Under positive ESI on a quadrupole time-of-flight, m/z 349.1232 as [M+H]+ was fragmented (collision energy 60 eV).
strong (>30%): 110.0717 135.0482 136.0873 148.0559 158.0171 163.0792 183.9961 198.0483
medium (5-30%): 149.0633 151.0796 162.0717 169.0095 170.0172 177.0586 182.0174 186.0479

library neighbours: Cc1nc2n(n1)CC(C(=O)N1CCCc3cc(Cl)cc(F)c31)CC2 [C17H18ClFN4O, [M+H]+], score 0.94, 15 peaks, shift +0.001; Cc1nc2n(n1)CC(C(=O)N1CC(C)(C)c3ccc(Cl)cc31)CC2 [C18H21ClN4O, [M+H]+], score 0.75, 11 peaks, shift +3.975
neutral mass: 348.1153
formula: C17H18ClFN4O
fragments: 198.0483 C10H10ClFN+, 183.9961 C8H4ClFNO+, 148.0559 C9H7FN+, 136.0873 C7H10N3+, 135.0482 C8H6FN+
rdbe: 10
smiles: Clc1ccc(F)c2c1CCCN2C(=O)C1CCc2nc(C)nn2C1
